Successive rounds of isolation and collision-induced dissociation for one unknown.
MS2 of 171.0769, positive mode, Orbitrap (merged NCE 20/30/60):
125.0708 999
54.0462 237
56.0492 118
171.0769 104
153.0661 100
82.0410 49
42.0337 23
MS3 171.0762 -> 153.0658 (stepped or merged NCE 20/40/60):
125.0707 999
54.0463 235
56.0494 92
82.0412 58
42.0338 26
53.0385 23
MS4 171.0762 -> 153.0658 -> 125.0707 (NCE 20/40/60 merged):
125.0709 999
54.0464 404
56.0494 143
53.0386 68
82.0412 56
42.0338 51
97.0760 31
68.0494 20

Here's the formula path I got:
C7H11N2O3+ -(H2O)-> C7H9N2O2+ -(CO)-> C6H9N2O+
What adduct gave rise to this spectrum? [M+H]+. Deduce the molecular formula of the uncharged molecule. C7H10N2O3. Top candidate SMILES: CC1=NN(C)C(=O)C1CC(=O)O.
